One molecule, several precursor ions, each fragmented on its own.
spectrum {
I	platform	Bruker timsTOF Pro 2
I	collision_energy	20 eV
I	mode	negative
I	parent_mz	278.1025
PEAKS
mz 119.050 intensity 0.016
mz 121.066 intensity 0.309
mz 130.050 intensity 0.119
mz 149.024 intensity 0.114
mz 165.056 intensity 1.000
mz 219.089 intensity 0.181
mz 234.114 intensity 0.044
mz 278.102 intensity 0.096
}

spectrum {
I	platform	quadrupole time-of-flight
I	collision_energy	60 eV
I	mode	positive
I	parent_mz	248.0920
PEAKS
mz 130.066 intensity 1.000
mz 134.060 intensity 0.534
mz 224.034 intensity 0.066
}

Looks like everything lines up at 279.1098 from 278.1025 as [M-H]-, 279.1109 from 248.0920 as [M+H-CH3OH]+ neutral.
formula: C14H17NO5
fragments: from the [M+H-CH3OH]+ precursor, 134.060 C8H8NO+, 130.066 C9H8N+
smiles: COC(C(=O)N1CCOCC1C(=O)O)c1ccccc1
